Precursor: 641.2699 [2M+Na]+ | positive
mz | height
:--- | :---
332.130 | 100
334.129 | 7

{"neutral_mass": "309.1399", "formula": "C16H23NO3S", "fragments": "332.130 C16H23NNaO3S+", "rdbe": "6", "instrument": "Bruker timsTOF Pro 2", "collision_energy": "stepped 20/40/60 eV", "ccs": "238.9"}
